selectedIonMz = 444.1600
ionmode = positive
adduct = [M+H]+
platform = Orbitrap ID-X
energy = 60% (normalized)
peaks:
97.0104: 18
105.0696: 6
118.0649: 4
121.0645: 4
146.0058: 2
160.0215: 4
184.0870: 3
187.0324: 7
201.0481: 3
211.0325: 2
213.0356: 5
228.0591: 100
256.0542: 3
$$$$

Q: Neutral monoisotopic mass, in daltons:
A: 443.1528
Q: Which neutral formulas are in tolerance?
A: C23H21N7OS (-0.2 ppm), C13H25ClF2N9O2P (+0.4 ppm), C18H31ClFNO6S (-3.9 ppm); 105 CHNOPSFCl formulas within 5 ppm
Q: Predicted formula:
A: C23H21N7OS
Q: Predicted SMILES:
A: Cc1nn(C)c2nc(-c3cccs3)cc(C(=O)NCc3ccccc3Cn3cncn3)c12
